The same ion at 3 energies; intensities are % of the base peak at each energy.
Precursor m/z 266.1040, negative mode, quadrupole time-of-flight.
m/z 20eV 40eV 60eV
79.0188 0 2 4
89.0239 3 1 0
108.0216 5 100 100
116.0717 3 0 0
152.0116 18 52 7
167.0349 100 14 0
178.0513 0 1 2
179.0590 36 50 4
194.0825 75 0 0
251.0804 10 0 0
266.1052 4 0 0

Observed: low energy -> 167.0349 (C8H7O4-) base peak; high energy -> 108.0216 (C6H4O2-) base peak.
How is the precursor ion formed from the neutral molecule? [M-H]-
Molecular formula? C13H17NO5
Proposed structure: CCNC(=O)C(C)OC(=O)c1cc(OC)ccc1O
